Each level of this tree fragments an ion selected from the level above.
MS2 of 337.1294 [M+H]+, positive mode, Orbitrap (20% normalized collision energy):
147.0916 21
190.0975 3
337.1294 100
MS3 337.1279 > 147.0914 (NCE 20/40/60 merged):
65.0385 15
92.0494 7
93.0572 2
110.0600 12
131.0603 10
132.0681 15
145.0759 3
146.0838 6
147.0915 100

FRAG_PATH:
C18H17N4O3+ -(C9H6N2O3)-> C9H11N2+
Formula: C18H16N4O3
Smiles: C(=NNC(=O)c1c(C)nc2cc(C)ccn12)c1ccc2c(c1)OCO2
